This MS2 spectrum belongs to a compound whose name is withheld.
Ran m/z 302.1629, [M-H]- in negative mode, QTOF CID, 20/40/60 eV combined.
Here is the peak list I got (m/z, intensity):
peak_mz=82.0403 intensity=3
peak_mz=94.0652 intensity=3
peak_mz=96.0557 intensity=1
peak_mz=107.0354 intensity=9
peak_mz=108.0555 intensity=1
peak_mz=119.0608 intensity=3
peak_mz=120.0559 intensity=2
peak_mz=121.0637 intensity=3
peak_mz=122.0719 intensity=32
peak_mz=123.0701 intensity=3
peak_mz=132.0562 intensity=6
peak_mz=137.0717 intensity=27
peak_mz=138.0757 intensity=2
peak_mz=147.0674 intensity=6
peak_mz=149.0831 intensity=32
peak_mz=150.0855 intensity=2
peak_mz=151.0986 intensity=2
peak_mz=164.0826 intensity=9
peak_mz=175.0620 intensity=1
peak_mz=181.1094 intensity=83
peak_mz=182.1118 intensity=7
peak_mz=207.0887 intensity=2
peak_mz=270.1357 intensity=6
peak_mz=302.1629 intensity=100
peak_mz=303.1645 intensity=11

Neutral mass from [M-H]-: 302.1629 + 1.0073 = 303.1702 Da.
My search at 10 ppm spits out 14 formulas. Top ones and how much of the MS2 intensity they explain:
C15H21N5O2 +2.1 ppm, 94%
C13H26N3O3P -3.3 ppm, 92%
C10H19F2N9 -9.8 ppm, 90%
Rather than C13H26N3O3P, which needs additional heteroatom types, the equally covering C15H21N5O2 is selected (+2.1 ppm, RDBE 8).
Interpretation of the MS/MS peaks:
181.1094 C8H13N4O-, loss of C7H7NO
164.0826 C8H10N3O-, loss of C7H10N2O
149.0831 C7H9N4-, loss of C8H11NO2
137.0717 C7H9N2O-, loss of C8H11N3O
132.0562 C7H6N3-, loss of C8H14N2O2
122.0719 C6H8N3-, loss of C9H12N2O2
107.0354 C4H3N4-, loss of C11H17NO2
Fragments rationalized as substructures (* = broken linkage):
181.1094 *N1CC(OC)CC1c1nc(C)n[nH]1
164.0826 *CC(CC(*)c1nc(C)n[nH]1)OC
149.0831 *C1CC(c2nc(C)n[nH]2)N(*)C1
137.0717 *N(*)C(=O)c1[nH]c(C)cc1C
Pretty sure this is 5-[(2S,4R)-1-(3,5-dimethyl-1H-pyrrole-2-carbonyl)-4-methoxypyrrolidin-2-yl]-3-methyl-1H-1,2,4-triazole, C15H21N5O2, SMILES COC1CC(c2nc(C)n[nH]2)N(C(=O)c2[nH]c(C)cc2C)C1.
Exact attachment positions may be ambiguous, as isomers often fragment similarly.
